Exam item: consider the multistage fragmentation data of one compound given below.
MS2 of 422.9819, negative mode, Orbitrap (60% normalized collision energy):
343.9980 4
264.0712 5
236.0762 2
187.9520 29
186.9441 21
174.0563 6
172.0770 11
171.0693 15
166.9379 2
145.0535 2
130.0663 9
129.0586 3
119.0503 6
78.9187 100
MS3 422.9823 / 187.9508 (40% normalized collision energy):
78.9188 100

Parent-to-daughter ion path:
C17H13BrFN2O3S-, minus C11H9NO3S gives C6H4BrFN-
Note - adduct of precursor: [M-H]-
Which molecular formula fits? C17H14BrFN2O3S
What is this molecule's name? N-(4-BROMO-2-FLUOROPHENYL)-4-(3,5-DIMETHYL-1,2-OXAZOL-4-YL)BENZENE-1-SULFONAMIDE
Identify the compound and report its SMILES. Cc1noc(C)c1-c1ccc(S(=O)(=O)Nc2ccc(Br)cc2F)cc1
